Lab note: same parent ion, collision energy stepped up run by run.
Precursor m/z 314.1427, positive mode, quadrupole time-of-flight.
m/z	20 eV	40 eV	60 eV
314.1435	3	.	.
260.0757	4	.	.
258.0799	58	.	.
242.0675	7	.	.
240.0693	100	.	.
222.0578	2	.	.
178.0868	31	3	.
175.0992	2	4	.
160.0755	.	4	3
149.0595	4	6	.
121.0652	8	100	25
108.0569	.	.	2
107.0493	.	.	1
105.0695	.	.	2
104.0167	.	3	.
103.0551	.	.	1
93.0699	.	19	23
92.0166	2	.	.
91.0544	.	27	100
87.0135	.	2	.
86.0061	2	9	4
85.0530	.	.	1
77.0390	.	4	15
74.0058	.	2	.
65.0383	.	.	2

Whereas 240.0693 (C11H14NO3S+) is the most intense fragment under gentle conditions, 91.0544 (C7H7+) prevails under harsh ones.
{"adduct": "[M+H]+", "formula": "C15H23NO4S", "smiles": "Cc1ccc(OCC(=O)NCCS(=O)(=O)C(C)(C)C)cc1"}
